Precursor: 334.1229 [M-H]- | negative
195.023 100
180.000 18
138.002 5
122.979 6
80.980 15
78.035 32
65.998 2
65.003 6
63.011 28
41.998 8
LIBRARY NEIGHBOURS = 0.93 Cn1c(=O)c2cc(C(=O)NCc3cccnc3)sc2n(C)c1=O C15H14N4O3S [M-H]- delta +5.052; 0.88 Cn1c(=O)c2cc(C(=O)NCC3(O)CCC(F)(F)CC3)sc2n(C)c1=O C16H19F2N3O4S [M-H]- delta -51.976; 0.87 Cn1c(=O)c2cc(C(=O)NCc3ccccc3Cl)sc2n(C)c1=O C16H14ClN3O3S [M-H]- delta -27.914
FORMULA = C16H21N3O3S
PRECURSOR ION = C16H20N3O3S-
FRAGMENTS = 195.023 C8H7N2O2S-; 180.000 C7H4N2O2S-; 78.035 C5H4N-; 63.011 C4HN-; 41.998 CNO-
GROUPS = amide, thiophene, pyrimidine
SMILES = Cn1c(=O)c2cc(C(=O)NC3CCCCCC3)sc2n(C)c1=O
INSTRUMENT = Orbitrap ID-X, MSn scans merged into one pseudo-MS2
COLLISION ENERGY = NCE 20/30/40/60 merged
